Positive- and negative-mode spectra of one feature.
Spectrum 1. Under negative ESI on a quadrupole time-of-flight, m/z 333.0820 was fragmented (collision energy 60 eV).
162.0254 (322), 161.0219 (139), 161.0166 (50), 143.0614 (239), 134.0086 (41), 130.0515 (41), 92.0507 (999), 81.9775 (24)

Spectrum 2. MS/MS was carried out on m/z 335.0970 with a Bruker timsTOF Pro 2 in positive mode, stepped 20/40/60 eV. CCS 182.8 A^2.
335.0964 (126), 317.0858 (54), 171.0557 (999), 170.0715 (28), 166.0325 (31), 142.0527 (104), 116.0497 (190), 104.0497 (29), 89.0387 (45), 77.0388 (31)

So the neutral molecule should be 334.0893 from 333.0820 as [M-H]-, 334.0897 from 335.0970 as [M+H]+.
Write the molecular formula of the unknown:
C18H14N4OS
Which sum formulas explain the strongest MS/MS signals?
from the [M-H]- precursor, 162.0254 C8H6N2S-, 161.0166 C8H5N2S-, 143.0614 C9H7N2-, 134.0086 C7H4NS-
SMILES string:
N#Cc1c(NC(=O)c2ccn(-c3ccccc3)n2)sc2c1CCC2
